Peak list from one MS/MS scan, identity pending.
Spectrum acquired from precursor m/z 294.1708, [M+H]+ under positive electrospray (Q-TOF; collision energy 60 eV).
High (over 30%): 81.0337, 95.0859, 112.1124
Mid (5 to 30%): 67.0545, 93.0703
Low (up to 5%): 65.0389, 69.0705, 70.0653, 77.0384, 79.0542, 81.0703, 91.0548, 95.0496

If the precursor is [M+H]+, then M = 294.1708 - 1.0073 = 293.1635 Da.
15 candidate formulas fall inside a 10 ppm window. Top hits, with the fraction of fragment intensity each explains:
C17H19N5 -1.8 ppm, 100%
C16H23NO4 +2.8 ppm, 100%
C16H24ClN3 -8.0 ppm, 100%
No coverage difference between C16H23NO4 and C17H19N5 was observed; formula = C16H23NO4 (+2.8 ppm, RDBE 6).
Identify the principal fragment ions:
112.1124 C7H14N+, loss of C9H10O4
95.0859 C7H11+, loss of C9H13NO4
93.0703 C7H9+, loss of C9H15NO4
81.0337 C5H5O+, loss of C11H19NO3
67.0545 C5H7+, loss of C11H17NO4
These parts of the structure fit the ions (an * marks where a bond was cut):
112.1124 *NC1(*)CCCCCC1
95.0859 *C1(*)CCCCCC1
93.0703 *C1(*)CCCCCC1
81.0337 *Cc1ccco1
Note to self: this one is COC(=O)C1(NC(=O)CCc2ccco2)CCCCCC1, C16H23NO4.
